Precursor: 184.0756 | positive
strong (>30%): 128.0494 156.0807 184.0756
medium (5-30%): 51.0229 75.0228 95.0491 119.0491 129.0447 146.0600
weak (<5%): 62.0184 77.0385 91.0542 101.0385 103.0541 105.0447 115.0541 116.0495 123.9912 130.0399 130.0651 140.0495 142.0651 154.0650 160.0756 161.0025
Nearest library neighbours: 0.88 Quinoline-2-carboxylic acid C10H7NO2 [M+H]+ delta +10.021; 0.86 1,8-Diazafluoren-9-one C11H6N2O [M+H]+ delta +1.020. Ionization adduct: [M+H-H2O]+. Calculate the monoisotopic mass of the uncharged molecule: 201.0790. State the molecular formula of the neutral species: C12H11NO2. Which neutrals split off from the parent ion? CO (carbon monoxide) to 156.0807; CH2O (formaldehyde) to 154.0650. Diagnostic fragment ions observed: 77.0385 = phenyl. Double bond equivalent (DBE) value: 8. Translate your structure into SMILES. O=C(O)CCc1ccc2ccccc2n1. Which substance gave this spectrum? 2-quinolinepropanoic acid. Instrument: Orbitrap ID-X, MSn scans merged into one pseudo-MS2. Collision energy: stepped or merged NCE 20/40/45/60.
